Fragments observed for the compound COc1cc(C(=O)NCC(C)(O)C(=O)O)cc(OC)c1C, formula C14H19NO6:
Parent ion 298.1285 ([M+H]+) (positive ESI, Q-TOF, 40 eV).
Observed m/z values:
77.0392:139 C6H5+ | 79.0547:43 | 91.0548:831 C7H7+ | 93.0705:135 C7H9+ | 108.0575:183 C7H8O+ | 121.0289:72 | 121.0651:53 C8H9O+ | 123.0808:596 C8H11O+ | 136.0523:412 C8H8O2+ | 151.0757:508 C9H11O2+ | 179.0708:1000 C10H11O3+
CCS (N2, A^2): 173.1
